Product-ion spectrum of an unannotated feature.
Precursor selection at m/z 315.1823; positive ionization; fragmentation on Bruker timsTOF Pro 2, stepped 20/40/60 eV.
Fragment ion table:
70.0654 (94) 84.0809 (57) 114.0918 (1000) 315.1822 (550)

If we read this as [M+H]+, the neutral should be 315.1823 - 1.0073 = 314.1750 Da.
28 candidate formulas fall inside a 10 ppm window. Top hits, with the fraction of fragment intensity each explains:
C10H22N10S +0.2 ppm, 100%
C17H22N4O2 +2.4 ppm, 100%
C12H23ClN8 +5.1 ppm, 100%
C12H20F2N8 -9.2 ppm, 100%
Fragment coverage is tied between C17H22N4O2 and C10H22N10S; the assignment is C17H22N4O2 (+2.4 ppm, RDBE 9).
Proposed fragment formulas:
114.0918 C6H12NO+, loss of C11H11N3O
84.0809 C5H10N+, loss of C12H13N3O2
70.0654 C4H8N+, loss of C13H15N3O2
The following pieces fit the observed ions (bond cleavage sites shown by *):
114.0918 *CCN1CCOCC1
It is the C17H22N4O2 compound drawn as Cc1ccccc1C(=O)Nc1cnn(CCN2CCOCC2)c1.
Other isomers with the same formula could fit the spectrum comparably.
